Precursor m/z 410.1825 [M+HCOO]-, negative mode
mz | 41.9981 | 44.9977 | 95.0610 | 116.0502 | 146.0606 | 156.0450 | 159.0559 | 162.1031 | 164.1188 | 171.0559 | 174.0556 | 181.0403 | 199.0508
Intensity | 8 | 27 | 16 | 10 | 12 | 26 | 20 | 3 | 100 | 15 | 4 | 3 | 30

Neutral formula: C20H23N5O2. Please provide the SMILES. Cc1cc(C2CCCN(C(=O)Cn3cc(C(N)=O)c4ccccc43)C2)n[nH]1. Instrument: Orbitrap ID-X. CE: 60% (normalized).
